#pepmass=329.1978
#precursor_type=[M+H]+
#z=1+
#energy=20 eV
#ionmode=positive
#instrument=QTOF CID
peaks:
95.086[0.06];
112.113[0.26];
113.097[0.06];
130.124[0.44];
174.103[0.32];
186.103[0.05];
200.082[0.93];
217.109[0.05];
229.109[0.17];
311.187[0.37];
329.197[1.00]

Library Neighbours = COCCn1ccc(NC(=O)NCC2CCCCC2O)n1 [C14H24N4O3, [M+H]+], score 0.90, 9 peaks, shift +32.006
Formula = C18H24N4O2
Fragments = 311.187 C18H23N4O+, 200.082 C11H10N3O+, 174.103 C10H12N3+, 130.124 C7H16NO+, 112.113 C7H14N+
Rdbe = 9
Smiles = CCC1(CO)CCCN1C(=O)Nc1cn(C)nc1-c1ccccc1
